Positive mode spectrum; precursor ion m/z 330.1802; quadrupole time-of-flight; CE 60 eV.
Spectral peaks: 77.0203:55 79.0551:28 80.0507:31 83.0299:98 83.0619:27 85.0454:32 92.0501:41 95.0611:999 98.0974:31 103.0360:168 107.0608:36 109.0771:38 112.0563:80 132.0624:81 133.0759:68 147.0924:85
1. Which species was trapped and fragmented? [M+H]+
2. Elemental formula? C16H22F3N3O
3. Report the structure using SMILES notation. Cn1cc(C2CN(C(=O)CC3(C(F)(F)F)CC3)CC2(C)C)cn1
